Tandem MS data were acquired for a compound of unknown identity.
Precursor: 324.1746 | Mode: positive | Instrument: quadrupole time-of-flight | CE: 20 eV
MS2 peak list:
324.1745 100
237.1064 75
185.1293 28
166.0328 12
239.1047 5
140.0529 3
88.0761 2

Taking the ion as [M+H]+, the neutral mass is 324.1746 - 1.0073 = 323.1673 Da.
10 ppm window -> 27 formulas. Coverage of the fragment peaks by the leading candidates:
C9H25N9S2 -0.3 ppm, 96%
C16H25N3O2S +1.8 ppm, 96%
C11H20F3N7O -2.5 ppm, 94%
C13H23F2N3O4 +5.1 ppm, 96%
C9H22FN9OS +6.6 ppm, 86%
Tie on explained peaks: C16H25N3O2S vs C9H25N9S2. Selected C16H25N3O2S at +1.8 ppm, RDBE 6.
Assign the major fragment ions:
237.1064 C12H17N2OS+, loss of morpholine (C4H9NO)
185.1293 C9H17N2O2+, loss of C7H9NS
166.0328 C8H8NOS+, loss of C8H18N2O
Here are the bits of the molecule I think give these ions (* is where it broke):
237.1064 *C(C)(C)CNC(=O)N1CCc2sccc2C1
185.1293 *C(=O)NCC(C)(C)N1CCOCC1
166.0328 *C(=O)N1CCc2sccc2C1
We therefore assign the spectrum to CC(C)(CNC(=O)N1CCc2sccc2C1)N1CCOCC1, a compound of formula C16H25N3O2S.
